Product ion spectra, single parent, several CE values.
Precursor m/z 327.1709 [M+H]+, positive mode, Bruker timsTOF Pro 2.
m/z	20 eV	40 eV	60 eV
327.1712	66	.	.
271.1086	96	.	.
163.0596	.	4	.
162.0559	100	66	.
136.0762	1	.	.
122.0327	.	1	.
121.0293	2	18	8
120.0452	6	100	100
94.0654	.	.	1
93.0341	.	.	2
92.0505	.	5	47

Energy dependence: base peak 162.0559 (C9H8NO2+) at low CE -> 120.0452 (C7H6NO+) at high CE.
FRAGMENTS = 271.1086 C15H15N2O3+, 162.0559 C9H8NO2+, 121.0293 C7H5O2+, 120.0452 C7H6NO+, 92.0505 C6H6N+
FORMULA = C19H22N2O3
SMILES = CC(=O)Nc1ccc(C(=O)Nc2cc(C(C)(C)C)ccc2O)cc1
